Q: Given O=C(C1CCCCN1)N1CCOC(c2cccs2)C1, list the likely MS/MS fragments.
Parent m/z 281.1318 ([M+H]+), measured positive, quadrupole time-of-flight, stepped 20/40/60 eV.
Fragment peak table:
dominant: 84.0815 [C5H10N+], 281.1328 [C14H21N2O2S+]
intermediate: 198.0591 [C9H12NO2S+], 170.0640 [C8H12NOS+]
